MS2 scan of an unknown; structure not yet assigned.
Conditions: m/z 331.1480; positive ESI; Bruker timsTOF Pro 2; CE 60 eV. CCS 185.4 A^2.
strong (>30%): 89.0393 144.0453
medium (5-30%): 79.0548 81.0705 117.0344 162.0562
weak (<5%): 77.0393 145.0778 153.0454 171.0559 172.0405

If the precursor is [M+H]+, then M = 331.1480 - 1.0073 = 330.1407 Da.
Within 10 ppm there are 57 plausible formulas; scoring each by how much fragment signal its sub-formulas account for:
C18H22N2O2S +1.6 ppm, 100%
C15H23FN2O3S -1.9 ppm, 100%
C15H20F2N2O4 +4.9 ppm, 100%
Fragment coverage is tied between C18H22N2O2S and C15H20F2N2O4; the assignment is C18H22N2O2S (+1.6 ppm, RDBE 9).
Assign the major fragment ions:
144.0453 C9H6NO+, loss of C9H17NOS
81.0705 C6H9+, loss of C12H14N2O2S
79.0548 C6H7+, loss of C12H16N2O2S
ID: CCSC1CCCC(NC(=O)c2cc3ccccc3c(=O)[nH]2)C1  FORMULA: C18H22N2O2S
